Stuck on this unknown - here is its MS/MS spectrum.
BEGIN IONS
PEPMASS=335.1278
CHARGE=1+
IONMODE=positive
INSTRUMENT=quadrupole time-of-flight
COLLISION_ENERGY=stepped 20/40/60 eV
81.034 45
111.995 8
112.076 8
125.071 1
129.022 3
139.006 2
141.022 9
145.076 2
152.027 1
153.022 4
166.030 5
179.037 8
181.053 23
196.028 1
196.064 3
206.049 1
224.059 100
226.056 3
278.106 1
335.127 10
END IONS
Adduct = [M+H]+
Formula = C16H19ClN4O2
Name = 1-[1-(3-chloropyridin-2-yl)pyrrolidin-3-yl]-3-[(furan-2-yl)methyl]-3-methylurea
Smiles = CN(Cc1ccco1)C(=O)NC1CCN(c2ncccc2Cl)C1
